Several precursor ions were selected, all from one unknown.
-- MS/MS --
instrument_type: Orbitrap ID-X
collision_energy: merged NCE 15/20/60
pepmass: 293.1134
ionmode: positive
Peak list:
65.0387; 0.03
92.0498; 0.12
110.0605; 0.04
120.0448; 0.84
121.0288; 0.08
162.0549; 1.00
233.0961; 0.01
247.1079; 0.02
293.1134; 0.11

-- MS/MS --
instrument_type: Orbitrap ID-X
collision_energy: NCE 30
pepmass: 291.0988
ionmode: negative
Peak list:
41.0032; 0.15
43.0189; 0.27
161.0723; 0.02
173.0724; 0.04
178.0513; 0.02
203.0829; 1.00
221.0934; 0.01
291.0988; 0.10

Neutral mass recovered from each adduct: 292.1061 from 293.1134 as [M+H]+, 292.1061 from 291.0988 as [M-H]-.
Chemical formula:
C14H16N2O5
List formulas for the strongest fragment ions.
from the [M+H]+ precursor, 162.0549 C9H8NO2+, 120.0448 C7H6NO+, 92.0498 C6H6N+
Compound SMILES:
CC(=O)Nc1ccc(C(=O)N2CCOC(C(=O)O)C2)cc1
